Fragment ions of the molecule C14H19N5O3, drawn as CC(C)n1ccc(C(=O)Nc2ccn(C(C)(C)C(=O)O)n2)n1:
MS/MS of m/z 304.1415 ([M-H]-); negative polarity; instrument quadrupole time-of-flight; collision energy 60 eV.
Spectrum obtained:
{67.030, 41}(C3H3N2-) {93.046, 69}(C5H5N2-) {108.020, 1000}(C4H2N3O-) {109.078, 59}(C6H9N2-)
{176.058, 55}(C7H6N5O-)
